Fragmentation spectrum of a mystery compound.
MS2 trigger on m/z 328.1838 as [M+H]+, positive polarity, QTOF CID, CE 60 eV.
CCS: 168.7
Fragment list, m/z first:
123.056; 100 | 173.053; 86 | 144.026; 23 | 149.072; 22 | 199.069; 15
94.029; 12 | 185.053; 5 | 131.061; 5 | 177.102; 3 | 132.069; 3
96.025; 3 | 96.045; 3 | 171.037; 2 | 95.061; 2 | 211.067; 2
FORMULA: C16H23F2N3O2
RDBE: 6
GROUPS: tertiary amine, aniline nitrogen, pyridine, piperidine, morpholine
NAME: 4-{1-[5-(difluoromethoxy)pyridin-2-yl]piperidin-4-yl}-2-methylmorpholine
SMILES: FC(F)Oc1ccc(N2CCC(N3CCOC(C)C3)CC2)nc1
